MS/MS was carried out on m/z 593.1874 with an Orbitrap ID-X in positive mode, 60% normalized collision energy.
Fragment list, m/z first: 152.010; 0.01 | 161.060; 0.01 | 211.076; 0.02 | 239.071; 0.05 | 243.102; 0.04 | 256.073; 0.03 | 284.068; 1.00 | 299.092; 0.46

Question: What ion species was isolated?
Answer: [M+H]+
Question: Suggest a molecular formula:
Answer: C28H32O14
Question: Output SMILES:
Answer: O(C)c1ccc(-c2coc3c(OC)c(OC4OC(COC5OCC(O)(CO)C5O)C(O)C(O)C4O)ccc3c2=O)cc1
Question: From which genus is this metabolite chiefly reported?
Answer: Glycosmis
